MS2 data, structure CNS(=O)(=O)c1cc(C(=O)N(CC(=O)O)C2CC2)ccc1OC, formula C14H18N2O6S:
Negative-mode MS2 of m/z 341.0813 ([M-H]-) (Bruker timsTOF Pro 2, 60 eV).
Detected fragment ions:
63.962 26
64.971 47
92.027 22
93.997 100
105.034 17
106.042 11
116.016 9
118.043 17
119.051 20
131.037 19
132.045 14
146.023 37
159.031 26
159.034 12
159.066 9
160.039 10
172.077 31
185.015 45
187.064 13
224.028 13
CCS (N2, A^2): 172.3
